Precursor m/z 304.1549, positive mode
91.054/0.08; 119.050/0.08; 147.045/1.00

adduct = [M+H]+
formula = C17H21NO4
fragments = 147.045 C9H7O2+; 119.050 C8H7O+; 91.054 C7H7+
smiles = CCOC(=O)C1(NC(=O)c2ccc3c(c2)CCO3)CCCC1
instrument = Bruker timsTOF Pro 2
collision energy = 40 eV
ccs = 171.9
